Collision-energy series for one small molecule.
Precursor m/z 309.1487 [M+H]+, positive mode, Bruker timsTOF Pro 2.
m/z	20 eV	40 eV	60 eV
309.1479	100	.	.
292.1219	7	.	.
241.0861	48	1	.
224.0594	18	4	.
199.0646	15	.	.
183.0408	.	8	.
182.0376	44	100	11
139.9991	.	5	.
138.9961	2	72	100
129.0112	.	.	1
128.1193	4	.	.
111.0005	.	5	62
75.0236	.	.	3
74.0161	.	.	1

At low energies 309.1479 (C15H22ClN4O+) dominates the spectrum; 138.9961 (C7H4ClO+) does so at high energies.
fragments: 241.0861 C10H14ClN4O+; 224.0594 C10H11ClN3O+; 182.0376 C9H9ClNO+; 138.9961 C7H4ClO+; 111.0005 C6H4Cl+
formula: C15H21ClN4O
smiles: CC(NC(N)=NCCNC(=O)c1ccc(Cl)cc1)C1CC1
